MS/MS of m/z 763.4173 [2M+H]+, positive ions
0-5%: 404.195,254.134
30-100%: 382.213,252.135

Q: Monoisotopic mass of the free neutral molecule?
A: 381.2052
Q: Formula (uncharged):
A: C22H27N3O3
Q: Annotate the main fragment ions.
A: 382.213 C22H28N3O3+, 252.135 C12H18N3O3+
Q: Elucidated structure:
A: CCCNC(=O)Nc1cccc(OCC(=O)NC2CCCc3ccccc32)c1
Q: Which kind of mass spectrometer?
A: Bruker timsTOF Pro 2
Q: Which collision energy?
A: 20 eV
Q: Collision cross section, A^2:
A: 278.0
